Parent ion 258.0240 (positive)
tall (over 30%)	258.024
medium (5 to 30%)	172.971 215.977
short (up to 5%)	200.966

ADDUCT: [M+H]+
FORMULA: C9H12BrN3O
NEUTRAL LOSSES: C3H6 (propene) to 215.977
RDBE: 5
GROUPS: amide; pyridine; aryl bromide
SMILES: CC(C)NC(=O)c1cc(N)ncc1Br
INSTRUMENT: Orbitrap ID-X
COLLISION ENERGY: NCE 20
